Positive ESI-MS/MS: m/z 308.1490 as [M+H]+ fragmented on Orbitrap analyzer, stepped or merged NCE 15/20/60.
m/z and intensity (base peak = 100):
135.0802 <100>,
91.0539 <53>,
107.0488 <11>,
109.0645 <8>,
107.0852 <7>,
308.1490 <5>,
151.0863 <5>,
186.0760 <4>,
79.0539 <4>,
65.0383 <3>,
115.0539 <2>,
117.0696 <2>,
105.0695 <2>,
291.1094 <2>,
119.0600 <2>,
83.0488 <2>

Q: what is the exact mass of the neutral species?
307.1420
Precursor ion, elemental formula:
C16H22NO5+
For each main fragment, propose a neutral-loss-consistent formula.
135.0802 C9H11O+; 107.0488 C7H7O+; 91.0539 C7H7+
Fragment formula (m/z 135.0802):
C9H11O+
Which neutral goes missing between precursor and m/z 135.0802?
C7H11NO4
Fingerprint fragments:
91.0539 = benzyl/tropylium
What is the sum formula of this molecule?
C16H21NO5
What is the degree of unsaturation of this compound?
7
Can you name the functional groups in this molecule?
carboxylic acid; amide; benzene ring
Assigned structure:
CCOc1ccccc1CNC(=O)C1CC(C)C(C(=O)O)O1
